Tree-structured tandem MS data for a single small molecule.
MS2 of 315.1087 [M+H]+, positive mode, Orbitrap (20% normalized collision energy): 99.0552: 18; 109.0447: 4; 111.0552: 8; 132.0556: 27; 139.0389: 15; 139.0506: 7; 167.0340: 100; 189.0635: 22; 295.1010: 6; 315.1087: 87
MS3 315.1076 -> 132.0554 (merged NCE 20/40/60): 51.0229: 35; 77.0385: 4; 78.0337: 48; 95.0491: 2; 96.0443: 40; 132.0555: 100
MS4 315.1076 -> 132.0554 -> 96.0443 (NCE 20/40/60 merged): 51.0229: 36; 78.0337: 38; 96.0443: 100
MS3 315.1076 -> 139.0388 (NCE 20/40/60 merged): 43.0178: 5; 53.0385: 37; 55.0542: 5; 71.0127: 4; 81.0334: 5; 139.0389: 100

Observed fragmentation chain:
C15H15N4O4+ -(C8H9NO4)-> C7H6N3+
C15H15N4O4+ -(C8H8N4O)-> C7H7O3+
FORMULA	C15H14N4O4
SMILES	Cc1cc(=O)c(OCC(=O)NCc2nnc3ccccn23)co1
